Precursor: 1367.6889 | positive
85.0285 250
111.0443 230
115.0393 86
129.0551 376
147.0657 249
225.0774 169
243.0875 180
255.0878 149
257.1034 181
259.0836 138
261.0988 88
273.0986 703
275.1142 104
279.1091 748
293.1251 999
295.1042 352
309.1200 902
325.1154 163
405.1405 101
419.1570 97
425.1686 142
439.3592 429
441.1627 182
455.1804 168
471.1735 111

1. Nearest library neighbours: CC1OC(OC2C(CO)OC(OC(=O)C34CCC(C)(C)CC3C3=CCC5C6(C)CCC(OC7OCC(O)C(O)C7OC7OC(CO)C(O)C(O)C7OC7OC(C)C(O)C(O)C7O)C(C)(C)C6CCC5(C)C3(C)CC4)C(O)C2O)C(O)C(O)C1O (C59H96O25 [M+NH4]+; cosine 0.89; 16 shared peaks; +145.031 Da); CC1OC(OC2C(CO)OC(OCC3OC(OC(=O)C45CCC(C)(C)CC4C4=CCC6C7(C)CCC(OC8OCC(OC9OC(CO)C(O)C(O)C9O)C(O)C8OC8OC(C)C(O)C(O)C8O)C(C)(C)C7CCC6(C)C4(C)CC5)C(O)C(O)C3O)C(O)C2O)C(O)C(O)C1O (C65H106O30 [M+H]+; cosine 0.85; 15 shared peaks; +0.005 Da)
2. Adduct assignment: [M+H]+
3. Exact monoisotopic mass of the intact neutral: 1366.6769
4. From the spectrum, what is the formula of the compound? C65H106O30
5. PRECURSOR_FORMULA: C65H107O30+
6. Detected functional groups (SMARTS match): ester; alcohol; glycoside
7. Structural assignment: CC1OC(OC2C(CO)OC(OCC3OC(OC(=O)C45CCC(C)(C)CC4C4=CCC6C7(C)CCC(OC8OCC(O)C(O)C8OC8OC(CO)C(O)C(O)C8OC8OC(C)C(O)C(O)C8O)C(C)(C)C7CCC6(C)C4(C)CC5)C(O)C(O)C3O)C(O)C2O)C(O)C(O)C1O
8. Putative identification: Raddeanoside R8
9. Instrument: Orbitrap ID-X
10. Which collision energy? NCE 15%
